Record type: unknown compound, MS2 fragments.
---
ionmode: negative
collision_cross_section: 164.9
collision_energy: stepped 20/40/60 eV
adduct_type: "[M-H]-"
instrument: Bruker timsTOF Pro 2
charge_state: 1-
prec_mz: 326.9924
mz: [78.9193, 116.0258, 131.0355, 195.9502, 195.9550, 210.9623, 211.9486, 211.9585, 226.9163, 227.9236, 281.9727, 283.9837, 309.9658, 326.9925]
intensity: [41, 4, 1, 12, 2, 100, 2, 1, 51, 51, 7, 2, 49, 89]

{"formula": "C11H13BrN4OS", "groups": "amide, thioether, pyridine, imidazole, aryl bromide", "smiles": "CC(C)C(Sc1nc2cc(Br)cnc2[nH]1)C(N)=O", "name": "2-({6-bromo-3H-imidazo[4,5-b]pyridin-2-yl}sulfanyl)-3-methylbutanamide"}
